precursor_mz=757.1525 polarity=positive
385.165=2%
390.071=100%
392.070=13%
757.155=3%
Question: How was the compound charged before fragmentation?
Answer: [2M+Na]+
Question: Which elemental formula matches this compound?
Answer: C19H17N3OS2
Question: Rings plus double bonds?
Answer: 13
Question: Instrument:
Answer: Bruker timsTOF Pro 2
Question: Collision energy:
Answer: 20 eV
Question: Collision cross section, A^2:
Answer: 266.6
